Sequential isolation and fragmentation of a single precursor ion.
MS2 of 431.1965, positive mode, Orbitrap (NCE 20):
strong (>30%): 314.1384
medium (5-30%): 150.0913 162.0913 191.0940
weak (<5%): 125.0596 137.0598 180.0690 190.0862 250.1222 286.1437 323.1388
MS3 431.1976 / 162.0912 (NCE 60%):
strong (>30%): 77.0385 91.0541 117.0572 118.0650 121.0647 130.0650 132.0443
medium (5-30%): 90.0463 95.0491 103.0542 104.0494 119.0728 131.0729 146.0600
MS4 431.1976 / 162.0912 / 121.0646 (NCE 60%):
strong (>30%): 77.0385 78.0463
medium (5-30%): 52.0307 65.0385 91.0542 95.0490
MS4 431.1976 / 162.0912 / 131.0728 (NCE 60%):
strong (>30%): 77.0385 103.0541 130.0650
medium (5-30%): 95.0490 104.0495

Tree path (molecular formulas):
C26H27N2O4+, minus C16H15NO3 gives C10H12NO+, minus C2H3N gives C8H9O+
C26H27N2O4+, minus C16H15NO3 gives C10H12NO+, minus CH3O gives C9H9N+
Give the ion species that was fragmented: [M+H]+. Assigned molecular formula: C26H26N2O4. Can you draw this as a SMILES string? c1(C(CNC(=O)COc2ccccc2OC)c2c[nH]c3ccccc23)ccc(OC)cc1.
